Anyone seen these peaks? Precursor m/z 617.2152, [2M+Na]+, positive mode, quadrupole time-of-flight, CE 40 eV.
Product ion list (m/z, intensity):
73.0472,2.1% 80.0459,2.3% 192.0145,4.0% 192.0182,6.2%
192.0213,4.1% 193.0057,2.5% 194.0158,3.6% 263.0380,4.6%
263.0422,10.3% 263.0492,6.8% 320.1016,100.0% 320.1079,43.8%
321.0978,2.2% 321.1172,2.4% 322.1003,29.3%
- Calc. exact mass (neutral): 297.1132
- Ion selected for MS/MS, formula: C30H40Cl2N2NaO6+
- Assign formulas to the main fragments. 320.1016 C15H20ClNNaO3+; 192.0213 C10H7ClNO+; 192.0182 C8H8ClNNaO+
- What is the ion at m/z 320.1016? C15H20ClNNaO3+
- Assigned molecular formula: C15H20ClNO3
- Double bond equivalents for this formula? 6
- Identify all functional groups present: carboxylic acid; amide; benzene ring; aryl chloride
- Please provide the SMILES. CC(C)(NC(=O)Cc1cccc(Cl)c1)C(C)(C)C(=O)O
